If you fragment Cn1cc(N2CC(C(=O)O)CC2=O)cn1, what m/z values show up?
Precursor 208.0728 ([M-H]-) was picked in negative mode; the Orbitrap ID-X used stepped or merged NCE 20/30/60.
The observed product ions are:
95.0246:6 96.0563:35 99.0083:22 107.0121:9 122.0355:5 164.0823:100 178.0616:13 208.0719:94
